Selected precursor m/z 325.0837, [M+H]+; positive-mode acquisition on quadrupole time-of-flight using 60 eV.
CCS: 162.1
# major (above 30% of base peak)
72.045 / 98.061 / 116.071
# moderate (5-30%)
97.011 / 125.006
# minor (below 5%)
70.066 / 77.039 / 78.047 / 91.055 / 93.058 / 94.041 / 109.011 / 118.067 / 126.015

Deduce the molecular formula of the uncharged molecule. C12H15F3N2O3S
Any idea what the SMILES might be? CC(O)C(=O)NCCN=S(=O)(c1ccccc1)C(F)(F)F
Library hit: 2-hydroxy-N-(2-{[oxo(phenyl)(trifluoromethyl)-lambda6-sulfanylidene]amino}ethyl)propanamide
